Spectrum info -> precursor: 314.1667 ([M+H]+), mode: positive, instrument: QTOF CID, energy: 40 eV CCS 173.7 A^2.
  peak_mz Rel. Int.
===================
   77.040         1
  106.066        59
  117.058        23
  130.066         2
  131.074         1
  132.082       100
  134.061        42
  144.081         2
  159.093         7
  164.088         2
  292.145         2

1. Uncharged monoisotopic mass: 313.1590
2. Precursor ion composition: C18H21FN3O+
3. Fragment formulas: 134.061 C8H8NO+
4. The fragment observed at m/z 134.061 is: C8H8NO+
5. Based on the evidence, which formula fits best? C18H20FN3O
6. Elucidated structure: NC(=O)c1ccc(CN2CCC(F)(c3ccccn3)CC2)cc1
